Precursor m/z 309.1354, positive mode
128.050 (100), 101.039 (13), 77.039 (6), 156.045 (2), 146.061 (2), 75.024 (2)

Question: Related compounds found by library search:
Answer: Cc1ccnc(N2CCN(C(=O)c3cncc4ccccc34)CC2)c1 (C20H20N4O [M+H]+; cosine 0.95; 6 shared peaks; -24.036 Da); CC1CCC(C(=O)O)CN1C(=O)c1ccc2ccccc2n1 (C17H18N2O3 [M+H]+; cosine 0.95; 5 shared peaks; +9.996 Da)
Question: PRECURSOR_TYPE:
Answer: [M+H]+
Question: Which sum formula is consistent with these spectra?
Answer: C17H16N4O2
Question: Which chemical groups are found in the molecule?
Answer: amide, benzene ring, pyridine, pyrrolidine
Question: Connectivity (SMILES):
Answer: Cc1nc(C2CCCN2C(=O)c2cncc3ccccc23)no1
Question: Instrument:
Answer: Bruker timsTOF Pro 2
Question: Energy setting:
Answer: 60 eV
Question: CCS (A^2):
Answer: 171.9
